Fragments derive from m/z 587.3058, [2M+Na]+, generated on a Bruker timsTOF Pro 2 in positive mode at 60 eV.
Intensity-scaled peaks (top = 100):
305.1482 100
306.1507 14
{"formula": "C14H22N2O4"}
